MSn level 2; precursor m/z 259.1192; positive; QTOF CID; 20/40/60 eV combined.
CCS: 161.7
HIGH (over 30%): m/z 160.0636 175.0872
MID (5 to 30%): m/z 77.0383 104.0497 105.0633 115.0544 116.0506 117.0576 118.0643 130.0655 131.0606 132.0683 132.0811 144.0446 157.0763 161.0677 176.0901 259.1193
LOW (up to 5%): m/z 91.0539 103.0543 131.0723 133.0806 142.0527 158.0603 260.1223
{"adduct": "[M+H]+", "formula": "C13H14N4O2", "smiles": "Cc1noc(CNc2cccc3c2CCNC3=O)n1", "name": "5-{[(3-methyl-1,2,4-oxadiazol-5-yl)methyl]amino}-1,2,3,4-tetrahydroisoquinolin-1-one"}
